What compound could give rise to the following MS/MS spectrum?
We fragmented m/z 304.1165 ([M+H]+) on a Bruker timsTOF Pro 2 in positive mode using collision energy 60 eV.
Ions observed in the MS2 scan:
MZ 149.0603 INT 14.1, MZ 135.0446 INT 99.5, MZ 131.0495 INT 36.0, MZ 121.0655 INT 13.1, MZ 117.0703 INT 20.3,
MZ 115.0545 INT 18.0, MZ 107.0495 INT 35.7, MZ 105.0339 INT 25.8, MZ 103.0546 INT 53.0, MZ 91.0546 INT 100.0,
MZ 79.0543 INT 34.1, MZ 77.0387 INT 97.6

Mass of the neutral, [M+H]+ basis: 304.1165 - 1.0073 = 303.1092 Da
Within 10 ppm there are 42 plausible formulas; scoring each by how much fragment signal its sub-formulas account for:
C14H16F3NO3 +3.3 ppm, 100%
C12H13N7O3 +4.1 ppm, 100%
C16H17NO5 -4.8 ppm, 100%
C17H13N5O -9.2 ppm, 100%
Tie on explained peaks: C14H16F3NO3 vs C12H13N7O3. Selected C14H16F3NO3 at +3.3 ppm, RDBE 6.
MS2 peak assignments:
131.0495 C9H7O+, loss of C5H10F3NO2
117.0703 C9H9+, loss of C5H8F3NO3
115.0545 C9H7+, loss of C5H10F3NO3
107.0495 C7H7O+, loss of C7H10F3NO2
105.0339 C7H5O+, loss of C7H12F3NO2
103.0546 C8H7+, loss of C6H10F3NO3
91.0546 C7H7+, loss of C7H10F3NO3; benzyl/tropylium
79.0543 C6H7+, loss of C8H10F3NO3
77.0387 C6H5+, loss of C8H12F3NO3; phenyl
In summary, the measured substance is CC1(C)Cc2cccc(OCC(=O)NCC(F)(F)F)c2O1, of composition C14H16F3NO3.
